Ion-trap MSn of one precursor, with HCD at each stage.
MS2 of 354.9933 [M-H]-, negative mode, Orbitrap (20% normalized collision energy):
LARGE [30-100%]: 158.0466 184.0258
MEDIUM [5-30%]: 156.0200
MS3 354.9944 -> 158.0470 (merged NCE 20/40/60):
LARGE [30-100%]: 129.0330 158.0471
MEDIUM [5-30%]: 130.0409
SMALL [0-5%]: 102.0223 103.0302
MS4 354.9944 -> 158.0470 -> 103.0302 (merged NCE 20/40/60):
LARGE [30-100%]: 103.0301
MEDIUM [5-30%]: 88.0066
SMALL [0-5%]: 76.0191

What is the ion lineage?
C14H8BrN6O- -(C7H4BrNO)-> C7H4N5- -(CHN3)-> C6H3N2-
Question: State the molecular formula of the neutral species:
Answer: C14H9BrN6O
Question: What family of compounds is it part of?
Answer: N-phenylureas
Question: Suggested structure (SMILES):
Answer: N#Cc1ccc(NC(=O)Nc2ccccc2Br)c2n[nH]nc12
